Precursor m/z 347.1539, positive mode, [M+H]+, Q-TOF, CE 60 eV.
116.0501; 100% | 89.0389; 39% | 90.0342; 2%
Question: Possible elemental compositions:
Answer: C11H21F3N4O5 (+0.6 ppm), C17H22N4O2S (+0.8 ppm), C14H20F2N4O4 (+3.9 ppm), C15H27N2O3PS (-4.0 ppm); 68 CHNOPSFCl formulas within 10 ppm
Question: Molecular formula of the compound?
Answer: C17H22N4O2S
Question: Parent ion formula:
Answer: C17H23N4O2S+
Question: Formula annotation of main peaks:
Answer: 116.0501 C8H6N+, 89.0389 C7H5+
Question: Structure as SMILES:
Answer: Cc1nn(Cc2cccc(C#N)c2)c(C)c1S(=O)(=O)NC(C)(C)C
